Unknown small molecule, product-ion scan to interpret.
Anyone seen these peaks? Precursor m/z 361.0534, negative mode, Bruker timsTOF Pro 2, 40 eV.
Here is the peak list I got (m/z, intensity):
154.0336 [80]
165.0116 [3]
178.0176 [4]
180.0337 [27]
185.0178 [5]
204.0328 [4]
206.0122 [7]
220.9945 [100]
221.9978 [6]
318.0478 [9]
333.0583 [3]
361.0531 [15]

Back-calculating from [M-H]-, 361.0534 + 1.0073 yields a neutral mass of 362.0607 Da.
Tolerance 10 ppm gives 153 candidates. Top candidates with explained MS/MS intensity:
C11H12F2N6O4S -0.6 ppm, 100%
C16H15ClN4O2S +0.7 ppm, 100%
C15H15N4O3PS +1.2 ppm, 100%
C12H16FN4O4PS -2.0 ppm, 100%
Fragment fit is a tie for C16H15ClN4O2S and C11H12F2N6O4S. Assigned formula C16H15ClN4O2S (+0.7 ppm, RDBE 11).
Can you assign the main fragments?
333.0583 C15H14ClN4OS-, loss of carbon monoxide (CO)
318.0478 C15H13ClN3OS-, loss of isocyanic acid (CHNO)
206.0122 C9H5ClN3O-, loss of C7H9NOS
180.0337 C8H7ClN3-, loss of C8H7NO2S
178.0176 C8H5ClN3-, loss of C8H9NO2S
154.0336 C7H8NOS-, loss of C9H6ClN3O
Substructure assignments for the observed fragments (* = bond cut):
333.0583 *CCC(*)c1nc(C(=O)Nc2nc3cccc(Cl)c3n2C)cs1
206.0122 *C(=O)Nc1nc2cccc(Cl)c2n1C
180.0337 *Nc1nc2cccc(Cl)c2n1C
178.0176 *Nc1nc2cccc(Cl)c2n1C
So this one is N-(7-chloro-1-methyl-1H-1,3-benzodiazol-2-yl)-2-(oxolan-2-yl)-1,3-thiazole-4-carboxamide, C16H15ClN4O2S, with SMILES Cn1c(NC(=O)c2csc(C3CCCO3)n2)nc2cccc(Cl)c21.
